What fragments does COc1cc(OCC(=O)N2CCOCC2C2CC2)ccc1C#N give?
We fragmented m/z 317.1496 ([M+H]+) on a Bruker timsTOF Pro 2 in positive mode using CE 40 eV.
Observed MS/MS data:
less abundant, 5–30 %: [160.051, 134.060, 117.021, 112.076, 104.050, 98.061, 97.089, 82.066, 77.039]
abundant, > 30 %: [162.055, 132.045, 85.053]
